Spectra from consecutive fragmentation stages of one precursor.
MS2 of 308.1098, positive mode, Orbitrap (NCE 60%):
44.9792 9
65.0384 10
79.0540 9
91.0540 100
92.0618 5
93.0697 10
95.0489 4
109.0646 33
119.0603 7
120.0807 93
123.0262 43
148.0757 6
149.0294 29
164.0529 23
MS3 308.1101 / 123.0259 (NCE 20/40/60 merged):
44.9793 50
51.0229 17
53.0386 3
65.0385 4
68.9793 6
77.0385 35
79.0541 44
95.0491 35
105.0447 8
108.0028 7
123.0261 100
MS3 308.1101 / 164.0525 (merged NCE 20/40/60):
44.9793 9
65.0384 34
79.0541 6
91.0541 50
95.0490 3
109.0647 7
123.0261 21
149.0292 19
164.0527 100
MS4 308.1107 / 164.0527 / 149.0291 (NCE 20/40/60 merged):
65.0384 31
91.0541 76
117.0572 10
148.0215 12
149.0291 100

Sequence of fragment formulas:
C19H18NOS+, minus C10H8O gives C9H10NS+, minus CH3 gives C8H7NS+
- Precursor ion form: [M+H]+
- What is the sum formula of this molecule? C19H17NOS
- Which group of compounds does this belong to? Naphthalenes
- Structure, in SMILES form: Cc1cccc(N(C)C(=S)Oc2ccc3ccccc3c2)c1
- Known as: tolnaftate
